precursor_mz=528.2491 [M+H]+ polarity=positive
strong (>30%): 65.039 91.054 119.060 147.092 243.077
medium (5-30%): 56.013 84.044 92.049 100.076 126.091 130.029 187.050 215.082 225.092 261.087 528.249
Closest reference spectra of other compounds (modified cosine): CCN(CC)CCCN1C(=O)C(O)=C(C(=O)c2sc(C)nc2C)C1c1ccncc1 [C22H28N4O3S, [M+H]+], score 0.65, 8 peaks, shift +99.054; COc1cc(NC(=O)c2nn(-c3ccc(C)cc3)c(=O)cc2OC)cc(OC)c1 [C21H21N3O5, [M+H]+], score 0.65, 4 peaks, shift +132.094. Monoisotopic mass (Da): 527.2420. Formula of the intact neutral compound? C31H33N3O5. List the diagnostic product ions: 91.054 = benzyl/tropylium. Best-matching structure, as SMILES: Cc1cc(C(O)=C2C(=O)C(=O)N(CCCN3CCOCC3)C2c2ccncc2)ccc1OCc1ccccc1. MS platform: Orbitrap ID-X, MSn scans merged into one pseudo-MS2. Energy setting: merged NCE 20/40/45/60.
